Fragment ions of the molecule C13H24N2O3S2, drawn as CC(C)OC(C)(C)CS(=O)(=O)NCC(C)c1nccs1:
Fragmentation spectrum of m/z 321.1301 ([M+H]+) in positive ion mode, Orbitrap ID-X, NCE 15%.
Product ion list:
| m/z | rel. int. | ion |
|---|---|---|
| 205.010 | 100 | C6H9N2O2S2+ |
| 261.073 | 70 | C10H17N2O2S2+ |
| 321.130 | 18 | C13H25N2O3S2+ |
| 279.083 | 6 | C10H19N2O3S2+ |
